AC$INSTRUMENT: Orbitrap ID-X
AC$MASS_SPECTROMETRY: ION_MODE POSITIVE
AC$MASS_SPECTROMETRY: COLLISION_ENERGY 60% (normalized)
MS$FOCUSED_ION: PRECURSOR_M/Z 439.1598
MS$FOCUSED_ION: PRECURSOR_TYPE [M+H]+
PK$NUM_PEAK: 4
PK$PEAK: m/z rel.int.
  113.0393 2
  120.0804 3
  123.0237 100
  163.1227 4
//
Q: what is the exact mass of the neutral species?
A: 438.1526
Q: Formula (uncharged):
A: C23H23FN4O2S
Q: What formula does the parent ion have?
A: C23H24FN4O2S+
Q: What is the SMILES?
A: O=C(Nc1nc(CCC(=O)N2CCN(c3ccccc3)CC2)cs1)c1ccc(F)cc1
